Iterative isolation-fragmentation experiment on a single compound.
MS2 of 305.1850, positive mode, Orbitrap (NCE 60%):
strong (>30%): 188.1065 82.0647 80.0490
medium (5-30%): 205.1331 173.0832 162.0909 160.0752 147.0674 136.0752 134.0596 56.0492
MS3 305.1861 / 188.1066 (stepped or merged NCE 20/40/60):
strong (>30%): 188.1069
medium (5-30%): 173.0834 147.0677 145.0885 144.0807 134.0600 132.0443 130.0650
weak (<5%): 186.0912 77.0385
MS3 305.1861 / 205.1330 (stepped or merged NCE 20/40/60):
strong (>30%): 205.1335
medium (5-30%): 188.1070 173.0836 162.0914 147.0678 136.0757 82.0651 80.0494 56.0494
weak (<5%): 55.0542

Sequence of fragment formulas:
C17H25N2O3+, minus C5H11NO2 gives C12H14NO+
C17H25N2O3+, minus C5H8O2 gives C12H17N2O+
1. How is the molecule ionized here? [M+H]+
2. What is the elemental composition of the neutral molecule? C17H24N2O3
3. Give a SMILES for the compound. COc1cccc(N2CC3CC2CN3C(=O)OC(C)(C)C)c1
